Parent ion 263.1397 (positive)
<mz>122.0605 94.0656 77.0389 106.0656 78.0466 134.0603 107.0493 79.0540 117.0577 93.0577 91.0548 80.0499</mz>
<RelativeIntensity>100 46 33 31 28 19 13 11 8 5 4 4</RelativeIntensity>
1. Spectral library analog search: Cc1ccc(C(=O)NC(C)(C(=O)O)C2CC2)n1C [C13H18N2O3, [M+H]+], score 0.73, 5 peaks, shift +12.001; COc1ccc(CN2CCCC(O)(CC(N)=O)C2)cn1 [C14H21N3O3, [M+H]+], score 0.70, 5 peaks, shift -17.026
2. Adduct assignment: [M+H-NH3]+
3. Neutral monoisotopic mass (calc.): 279.1583
4. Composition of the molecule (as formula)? C14H21N3O3
5. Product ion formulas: 122.0605 C7H8NO+; 94.0656 C6H8N+; 77.0389 C6H5+
6. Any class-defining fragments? 77.0389 = phenyl
7. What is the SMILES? O=C(NC(N)=O)C(C)Nc1ccc(C)cc1OCCC
8. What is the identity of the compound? {2-[(4-methyl-2-propoxyphenyl)amino]propanoyl}urea
9. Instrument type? Bruker timsTOF Pro 2
10. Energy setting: 60 eV
11. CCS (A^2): 161.4
